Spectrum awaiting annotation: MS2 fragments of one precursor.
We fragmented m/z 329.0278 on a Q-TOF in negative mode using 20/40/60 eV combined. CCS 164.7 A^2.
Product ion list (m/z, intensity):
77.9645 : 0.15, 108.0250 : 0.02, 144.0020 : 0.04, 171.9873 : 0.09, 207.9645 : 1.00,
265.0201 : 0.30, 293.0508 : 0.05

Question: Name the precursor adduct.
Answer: [M-H]-
Question: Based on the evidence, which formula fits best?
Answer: C12H12ClFN4O2S
Question: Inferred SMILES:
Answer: O=S(=O)(NC1(c2nnc[nH]2)CCC1)c1ccc(F)cc1Cl
